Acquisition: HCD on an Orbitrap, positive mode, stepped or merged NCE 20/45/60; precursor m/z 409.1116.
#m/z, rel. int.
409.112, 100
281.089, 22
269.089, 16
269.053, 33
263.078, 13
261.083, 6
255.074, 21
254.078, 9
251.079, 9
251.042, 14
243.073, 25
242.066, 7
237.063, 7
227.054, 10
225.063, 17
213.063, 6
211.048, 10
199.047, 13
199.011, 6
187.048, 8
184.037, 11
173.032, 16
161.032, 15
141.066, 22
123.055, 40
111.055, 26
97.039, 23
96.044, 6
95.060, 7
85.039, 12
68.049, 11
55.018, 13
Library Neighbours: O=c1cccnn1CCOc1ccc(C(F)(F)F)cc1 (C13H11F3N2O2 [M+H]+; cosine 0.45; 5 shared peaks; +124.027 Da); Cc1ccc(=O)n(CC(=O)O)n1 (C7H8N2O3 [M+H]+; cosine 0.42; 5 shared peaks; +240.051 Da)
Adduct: [M+H]+
Formula: C18H15F3N4O4
Fragments: 269.053 C12H8F3N2O2+; 123.055 C6H7N2O+; 111.055 C5H7N2O+
Smiles: O=C1C=CN(c2c(F)cc(N3CC(CNc4ccon4)OC3=O)c(F)c2F)CC1
Name: Contezolid
